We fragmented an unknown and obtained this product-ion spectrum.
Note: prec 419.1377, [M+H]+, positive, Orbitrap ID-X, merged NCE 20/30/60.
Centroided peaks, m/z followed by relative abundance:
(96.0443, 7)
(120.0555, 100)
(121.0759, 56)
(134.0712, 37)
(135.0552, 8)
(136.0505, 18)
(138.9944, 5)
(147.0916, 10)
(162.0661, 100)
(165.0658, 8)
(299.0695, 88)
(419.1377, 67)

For [M+H]+ the neutral molecule weighs 419.1377 - 1.0073 = 418.1304.
102 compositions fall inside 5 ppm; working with C22H19ClN6O (-1.1 ppm; RDBE 16).
Main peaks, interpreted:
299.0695 C15H12ClN4O+, loss of C7H8N2
147.0916 C9H11N2+, loss of C13H9ClN4O
134.0712 C7H8N3+, loss of C15H12ClN3O
121.0759 C7H9N2+, loss of C15H11ClN4O
120.0555 C6H6N3+, loss of C16H14ClN3O
Structural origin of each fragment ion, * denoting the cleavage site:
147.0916 *CCN(CC*)c1ccccn1
Name: 1-{3-[5-(4-CHLOROPHENYL)-1,3,4-OXADIAZOL-2-YL]PYRIDIN-2-YL}-4-(PYRIDIN-2-YL)PIPERAZINE; Formula: C22H19ClN6O; SMILES: c1(-c2cccnc2N2CCN(c3ccccn3)CC2)nnc(-c2ccc(Cl)cc2)o1
